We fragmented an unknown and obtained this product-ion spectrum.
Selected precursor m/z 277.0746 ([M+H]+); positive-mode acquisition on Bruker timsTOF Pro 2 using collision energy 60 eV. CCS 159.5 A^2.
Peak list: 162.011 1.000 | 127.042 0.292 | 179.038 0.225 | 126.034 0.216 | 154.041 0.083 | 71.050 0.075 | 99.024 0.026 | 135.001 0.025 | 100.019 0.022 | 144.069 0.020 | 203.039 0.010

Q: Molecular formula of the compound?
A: C14H13ClN2O2
Q: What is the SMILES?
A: c12ccccc1nc(NC(=O)C1CCCO1)cc2Cl
Q: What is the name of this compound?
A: N-(4-chloroquinolin-2-yl)oxolane-2-carboxamide
